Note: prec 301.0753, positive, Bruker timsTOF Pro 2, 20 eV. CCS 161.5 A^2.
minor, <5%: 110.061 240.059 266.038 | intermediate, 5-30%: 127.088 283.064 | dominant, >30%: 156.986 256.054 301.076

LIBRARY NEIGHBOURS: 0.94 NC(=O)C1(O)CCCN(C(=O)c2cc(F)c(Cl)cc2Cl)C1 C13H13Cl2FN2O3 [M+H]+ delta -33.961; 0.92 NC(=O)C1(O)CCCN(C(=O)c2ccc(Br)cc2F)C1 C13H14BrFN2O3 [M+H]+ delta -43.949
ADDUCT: [M+H]+
CANDIDATE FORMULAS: C12H6F2N8 (-1.1 ppm), C13H14ClFN2O3 (+1.1 ppm), C11H14Cl2N6 (+7.7 ppm), C13H14ClF5 (-8.0 ppm), C21H13Cl (-8.5 ppm); 51 CHNOPSFCl formulas within 10 ppm
FORMULA: C13H14ClFN2O3
FRAGMENTS: 283.064 C13H13ClFN2O2+, 256.054 C12H12ClFNO2+, 156.986 C7H3ClFO+, 127.088 C6H11N2O+
NEUTRAL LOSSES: H2O (water) to 283.064, CH3NO (formamide (or NH3 + CO)) to 256.054
SMILES: NC(=O)C1(O)CCCN(C(=O)c2ccc(Cl)cc2F)C1
NAME: 1-(4-chloro-2-fluorobenzoyl)-3-hydroxypiperidine-3-carboxamide
